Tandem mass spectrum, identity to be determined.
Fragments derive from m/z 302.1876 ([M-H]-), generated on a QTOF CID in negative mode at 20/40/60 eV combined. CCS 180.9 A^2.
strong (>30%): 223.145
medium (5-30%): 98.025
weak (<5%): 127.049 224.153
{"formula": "C17H25N3O2", "smiles": "O=C(NCc1ccc[nH]1)C1CC(=O)N(C2CCCCCC2)C1"}
